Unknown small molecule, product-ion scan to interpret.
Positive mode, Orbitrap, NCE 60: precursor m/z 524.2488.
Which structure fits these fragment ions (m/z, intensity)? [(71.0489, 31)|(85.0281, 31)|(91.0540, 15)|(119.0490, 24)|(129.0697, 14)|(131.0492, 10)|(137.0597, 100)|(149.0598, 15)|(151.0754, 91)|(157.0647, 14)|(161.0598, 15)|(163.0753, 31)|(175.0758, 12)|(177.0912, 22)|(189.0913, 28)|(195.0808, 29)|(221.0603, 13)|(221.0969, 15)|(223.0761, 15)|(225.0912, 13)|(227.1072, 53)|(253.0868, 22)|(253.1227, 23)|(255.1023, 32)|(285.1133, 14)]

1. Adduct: [M+NH4]+
2. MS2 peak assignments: 255.1023 C16H15O3+; 151.0754 C9H11O2+; 137.0597 C8H9O2+
3. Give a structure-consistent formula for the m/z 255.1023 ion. C16H15O3+
4. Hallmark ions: 91.0540 = benzyl/tropylium
5. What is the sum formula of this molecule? C26H34O10
6. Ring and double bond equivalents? 10
7. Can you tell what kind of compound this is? Phenylpropanoids and polyketides > 2-arylbenzofuran flavonoids
8. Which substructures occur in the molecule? alcohol, methoxy, glycoside, benzene ring
9. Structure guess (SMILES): COc1cc(C2Oc3c(OC)cc(CCCO)cc3C2CO)ccc1OC1OC(C)C(O)C(O)C1O
10. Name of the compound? Icariside E4
11. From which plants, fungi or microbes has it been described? Acer truncatum, Acer saccharum
